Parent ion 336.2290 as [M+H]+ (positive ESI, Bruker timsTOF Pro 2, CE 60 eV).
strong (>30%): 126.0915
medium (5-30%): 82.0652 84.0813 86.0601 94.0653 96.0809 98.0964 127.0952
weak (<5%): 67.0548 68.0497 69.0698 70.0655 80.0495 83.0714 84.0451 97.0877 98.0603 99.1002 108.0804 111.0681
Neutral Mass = 335.2209
Precursor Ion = C18H30N3O3+
Formula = C18H29N3O3
Rdbe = 6
Smiles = O=C(NCC1CC1)C1CCCN(C(=O)C2(N3CCOCC3)CC2)C1
